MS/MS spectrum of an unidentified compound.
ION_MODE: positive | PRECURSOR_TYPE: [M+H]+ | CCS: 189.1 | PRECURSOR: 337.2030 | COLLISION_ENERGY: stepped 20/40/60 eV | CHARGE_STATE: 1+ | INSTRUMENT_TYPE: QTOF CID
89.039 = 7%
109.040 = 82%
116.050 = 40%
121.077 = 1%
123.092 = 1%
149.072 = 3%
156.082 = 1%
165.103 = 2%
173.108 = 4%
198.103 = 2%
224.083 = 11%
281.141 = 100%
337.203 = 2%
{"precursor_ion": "C20H25N4O+", "fragments": "281.141 C16H17N4O+, 116.050 C8H6N+, 109.040 C5H5N2O+", "formula": "C20H24N4O", "smiles": "C=CCN(Cc1cccc(C#N)c1)C(=O)c1cc(C)n(C(C)(C)C)n1"}
